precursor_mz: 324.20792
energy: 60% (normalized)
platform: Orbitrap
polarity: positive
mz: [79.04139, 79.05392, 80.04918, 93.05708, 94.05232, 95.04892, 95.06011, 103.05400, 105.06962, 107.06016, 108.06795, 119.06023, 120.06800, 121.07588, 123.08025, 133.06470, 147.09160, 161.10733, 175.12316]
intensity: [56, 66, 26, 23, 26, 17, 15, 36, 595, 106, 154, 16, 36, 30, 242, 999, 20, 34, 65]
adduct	[M+H]+
formula	C20H25N3O
smiles	Cc1ccc(C)c(C(=O)NCC2CCN(c3ccncc3)CC2)c1
